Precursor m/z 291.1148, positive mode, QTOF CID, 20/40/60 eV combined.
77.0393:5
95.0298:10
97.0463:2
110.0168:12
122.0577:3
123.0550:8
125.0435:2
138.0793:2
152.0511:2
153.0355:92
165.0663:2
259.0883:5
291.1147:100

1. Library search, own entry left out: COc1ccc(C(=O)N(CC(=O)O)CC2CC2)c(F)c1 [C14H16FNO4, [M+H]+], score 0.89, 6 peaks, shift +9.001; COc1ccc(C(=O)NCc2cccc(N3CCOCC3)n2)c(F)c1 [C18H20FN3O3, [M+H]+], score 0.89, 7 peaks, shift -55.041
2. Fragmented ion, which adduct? [M+H]+
3. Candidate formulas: C9H21Cl2FN4O (-0.4 ppm), C16H19O3P (+1.2 ppm), C15H15FN2O3 (+2.9 ppm); 40 CHNOPSFCl formulas within 10 ppm
4. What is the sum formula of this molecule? C15H15FN2O3
5. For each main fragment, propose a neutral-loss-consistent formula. 153.0355 C8H6FO2+; 110.0168 C6H3FO+; 95.0298 C6H4F+
6. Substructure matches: amide; methoxy; benzene ring; pyridine; aryl fluoride
7. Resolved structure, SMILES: COc1ccc(C(=O)Nc2ccc(OC)nc2C)c(F)c1
